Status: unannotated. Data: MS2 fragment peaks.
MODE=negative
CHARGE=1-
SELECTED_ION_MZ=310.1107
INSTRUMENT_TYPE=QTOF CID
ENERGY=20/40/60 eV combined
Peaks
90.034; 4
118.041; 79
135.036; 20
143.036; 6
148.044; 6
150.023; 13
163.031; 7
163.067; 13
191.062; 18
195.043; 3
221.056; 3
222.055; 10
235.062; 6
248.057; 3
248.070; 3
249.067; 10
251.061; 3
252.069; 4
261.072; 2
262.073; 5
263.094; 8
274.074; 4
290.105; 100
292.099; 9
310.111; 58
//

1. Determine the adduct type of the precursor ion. [M-H]-
2. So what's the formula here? C16H14FN5O
3. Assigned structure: O=C(Nc1c(F)cccc1NC1CC1)c1cnn2ncccc12
